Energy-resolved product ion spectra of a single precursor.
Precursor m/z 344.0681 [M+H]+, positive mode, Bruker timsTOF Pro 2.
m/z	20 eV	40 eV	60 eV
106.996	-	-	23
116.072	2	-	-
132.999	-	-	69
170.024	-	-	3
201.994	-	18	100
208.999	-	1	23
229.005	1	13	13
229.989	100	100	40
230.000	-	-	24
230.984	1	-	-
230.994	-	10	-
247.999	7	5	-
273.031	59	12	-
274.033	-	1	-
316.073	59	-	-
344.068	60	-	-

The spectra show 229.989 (C9H3F3NOS+) as the strongest signal at low energy, with 201.994 (C8H3F3NS+) taking its place at high energy.
1. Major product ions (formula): 316.073 C13H13F3N3OS+, 273.031 C11H8F3N2OS+, 229.989 C9H3F3NOS+, 229.005 C11H5N2O2S+, 201.994 C8H3F3NS+
2. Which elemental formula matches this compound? C14H12F3N3O2S
3. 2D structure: CC1C(=O)NCCN1C(=O)c1cccc2sc(C(F)(F)F)nc12
